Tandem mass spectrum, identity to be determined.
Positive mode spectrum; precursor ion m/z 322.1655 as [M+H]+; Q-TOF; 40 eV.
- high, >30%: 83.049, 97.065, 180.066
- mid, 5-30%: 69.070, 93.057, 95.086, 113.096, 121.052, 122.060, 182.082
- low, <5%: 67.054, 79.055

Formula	C17H23NO5
Name	2-{3-methyl-4-[2-(oxan-4-yl)propanamido]phenoxy}acetic acid
Smiles	Cc1cc(OCC(=O)O)ccc1NC(=O)C(C)C1CCOCC1
